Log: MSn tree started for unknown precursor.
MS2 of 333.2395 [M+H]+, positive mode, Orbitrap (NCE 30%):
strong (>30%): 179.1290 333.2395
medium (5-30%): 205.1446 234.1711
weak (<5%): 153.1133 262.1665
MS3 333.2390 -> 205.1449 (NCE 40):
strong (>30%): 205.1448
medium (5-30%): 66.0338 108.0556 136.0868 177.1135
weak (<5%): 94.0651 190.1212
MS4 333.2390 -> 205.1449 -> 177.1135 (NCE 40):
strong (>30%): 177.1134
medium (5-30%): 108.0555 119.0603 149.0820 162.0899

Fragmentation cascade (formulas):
C17H29N6O+ -(C6H12N2O)-> C11H17N4+ -(C2H4)-> C9H13N4+
- Top-ranked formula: C17H28N6O
- Proposed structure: CCNc1cc(C)nc(N2CCN(CC(=O)N3CCCC3)CC2)n1
